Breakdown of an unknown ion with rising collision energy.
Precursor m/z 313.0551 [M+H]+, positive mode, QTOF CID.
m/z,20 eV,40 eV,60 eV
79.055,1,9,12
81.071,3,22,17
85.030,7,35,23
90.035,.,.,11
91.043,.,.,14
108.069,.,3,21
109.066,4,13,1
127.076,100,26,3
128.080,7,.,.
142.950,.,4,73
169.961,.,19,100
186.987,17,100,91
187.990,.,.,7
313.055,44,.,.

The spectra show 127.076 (C7H11O2+) as the strongest signal at low energy, with 169.961 (C6H5BrN+) taking its place at high energy.
Fragments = 186.987 C6H8BrN2+, 169.961 C6H5BrN+, 127.076 C7H11O2+, 109.066 C7H9O+, 108.069 C6H8N2+, 91.043 C6H5N+, 90.035 C6H4N+, 85.030 C4H5O2+
Formula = C13H17BrN2O2
Smiles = Cc1nc(NC(=O)CCC2CCCO2)ccc1Br
Name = N-(5-bromo-6-methylpyridin-2-yl)-3-(oxolan-2-yl)propanamide
